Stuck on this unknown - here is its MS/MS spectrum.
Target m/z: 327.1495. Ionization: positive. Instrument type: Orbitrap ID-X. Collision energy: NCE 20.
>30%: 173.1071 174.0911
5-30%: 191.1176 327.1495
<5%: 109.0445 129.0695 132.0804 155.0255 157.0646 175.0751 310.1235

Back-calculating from [M+H]+, 327.1495 - 1.0073 yields a neutral mass of 326.1422 Da.
formula_candidates=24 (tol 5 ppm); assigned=C19H19FN2O2; error=-2.6 ppm; rdbe=11
The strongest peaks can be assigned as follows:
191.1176 C11H15N2O+, loss of C8H5FO
174.0911 C11H12NO+, loss of C8H8FNO
173.1071 C11H13N2+, loss of C8H7FO2
Give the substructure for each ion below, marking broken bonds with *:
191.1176 *NC1CCC(=O)NC1c1ccccc1
174.0911 *C1CCC(=O)NC1c1ccccc1
All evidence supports C19H19FN2O2 with the connectivity O=C(Cc1cccc(F)c1)NC1CCC(=O)NC1c1ccccc1.
